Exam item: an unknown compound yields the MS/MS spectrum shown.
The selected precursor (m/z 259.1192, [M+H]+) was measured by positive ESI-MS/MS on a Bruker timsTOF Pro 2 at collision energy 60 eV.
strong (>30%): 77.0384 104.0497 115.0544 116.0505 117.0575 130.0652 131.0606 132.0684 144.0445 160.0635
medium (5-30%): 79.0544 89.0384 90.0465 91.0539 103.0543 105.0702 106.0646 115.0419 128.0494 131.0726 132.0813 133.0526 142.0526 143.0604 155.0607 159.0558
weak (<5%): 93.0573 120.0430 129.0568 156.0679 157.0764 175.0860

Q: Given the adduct [M+H]+, what is the neutral mass? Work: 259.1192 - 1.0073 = 258.1119 Da.
17 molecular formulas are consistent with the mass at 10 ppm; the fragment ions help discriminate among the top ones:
C13H14N4O2 +1.0 ppm, 94%
C10H15FN4O3 -3.5 ppm, 60%
C8H15ClN8 +4.3 ppm, 64%
C11H19N2O3P -5.4 ppm, 59%
C8H14F4N4O +6.0 ppm, 35%
A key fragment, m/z 130.0652, matches C9H8N+ derived from C13H14N4O2 and has no counterpart in C8H15ClN8.
The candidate C13H14N4O2 wins on explained fragment intensity; error +1.0 ppm, RDBE 9.
Fragment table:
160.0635 C9H8N2O+, loss of C4H7N2O
132.0684 C8H8N2+, loss of C5H7N2O2
131.0606 C8H7N2+, loss of C5H8N2O2
130.0652 C9H8N+, loss of C4H7N3O2
117.0575 C8H7N+, loss of C5H8N3O2
116.0505 C8H6N+, loss of C5H9N3O2
104.0497 C7H6N+, loss of C6H9N3O2
The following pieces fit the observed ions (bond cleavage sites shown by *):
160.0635 *Nc1cccc2c1CCNC2=O
Structure: Cc1noc(CNc2cccc3c2CCNC3=O)n1 (C13H14N4O2).
